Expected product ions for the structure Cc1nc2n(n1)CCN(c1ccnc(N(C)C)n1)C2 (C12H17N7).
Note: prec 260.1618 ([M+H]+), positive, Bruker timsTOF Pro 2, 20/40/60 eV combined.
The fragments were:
M/Z | abundance
----- | -----
260.163 | 1.000
122.072 | 0.295
151.098 | 0.156
165.114 | 0.140
95.061 | 0.096
177.114 | 0.079
80.038 | 0.036
163.098 | 0.030
107.048 | 0.028
96.057 | 0.026
120.056 | 0.023
